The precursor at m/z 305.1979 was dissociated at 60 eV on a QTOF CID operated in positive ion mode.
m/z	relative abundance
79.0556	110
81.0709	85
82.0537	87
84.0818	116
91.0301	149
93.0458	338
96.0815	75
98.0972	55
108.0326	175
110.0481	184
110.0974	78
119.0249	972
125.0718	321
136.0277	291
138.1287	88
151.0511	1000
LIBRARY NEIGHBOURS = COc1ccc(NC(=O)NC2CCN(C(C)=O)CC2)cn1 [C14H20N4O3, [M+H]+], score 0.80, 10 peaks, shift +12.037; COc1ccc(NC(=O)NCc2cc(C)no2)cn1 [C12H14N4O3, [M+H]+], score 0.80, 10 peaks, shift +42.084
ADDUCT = [M+H]+
NEUTRAL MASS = 304.1899
FORMULA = C16H24N4O2
PRECURSOR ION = C16H25N4O2+
FRAGMENTS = 151.0511 C7H7N2O2+; 136.0277 C6H4N2O2+; 125.0718 C6H9N2O+; 119.0249 C6H3N2O+; 110.0481 C5H6N2O+; 108.0326 C5H4N2O+; 93.0458 C5H5N2+; 91.0301 C5H3N2+
DIAGNOSTIC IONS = 84.0818 = tetrahydropyridinium (piperidine type)
NAME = 1-[(1-cyclopropylpiperidin-2-yl)methyl]-3-(2-methoxypyridin-4-yl)urea
SMILES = COc1cc(NC(=O)NCC2CCCCN2C2CC2)ccn1
